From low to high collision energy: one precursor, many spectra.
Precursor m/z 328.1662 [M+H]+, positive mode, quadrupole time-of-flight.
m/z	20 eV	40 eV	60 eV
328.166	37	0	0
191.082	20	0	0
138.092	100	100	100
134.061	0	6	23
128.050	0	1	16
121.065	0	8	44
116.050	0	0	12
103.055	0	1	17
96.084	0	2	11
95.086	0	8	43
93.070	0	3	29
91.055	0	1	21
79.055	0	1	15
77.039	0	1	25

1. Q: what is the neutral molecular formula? C18H21N3O3
2. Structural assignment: O=C1CC2(NC(=O)C3CNC(=O)c4ccccc43)CCCCC2N1
